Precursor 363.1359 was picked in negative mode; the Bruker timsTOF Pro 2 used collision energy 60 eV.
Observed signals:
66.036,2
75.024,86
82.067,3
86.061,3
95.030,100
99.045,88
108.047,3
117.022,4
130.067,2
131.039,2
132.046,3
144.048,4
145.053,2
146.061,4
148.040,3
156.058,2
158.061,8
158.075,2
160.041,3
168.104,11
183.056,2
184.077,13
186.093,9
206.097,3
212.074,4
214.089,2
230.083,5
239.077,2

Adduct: [M-H]-
Formula: C18H21FN2O5
Smiles: O=C(O)c1ccc(C(=O)N2CCCC(C(=O)N3CCOCC3)C2)c(F)c1
